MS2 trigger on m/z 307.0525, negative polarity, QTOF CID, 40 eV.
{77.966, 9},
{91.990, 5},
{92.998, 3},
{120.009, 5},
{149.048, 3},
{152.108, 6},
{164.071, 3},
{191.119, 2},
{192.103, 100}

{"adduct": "[M-H]-", "neutral_mass": "308.0598", "formula": "C11H17ClN2O4S", "precursor_ion": "C11H16ClN2O4S-", "fragments": "192.103 C11H14NO2-, 77.966 NO2S-", "groups": "amide; sulfonamide; furan; aryl chloride", "smiles": "CCCCN(CC)C(=O)c1cc(S(N)(=O)=O)c(Cl)o1"}
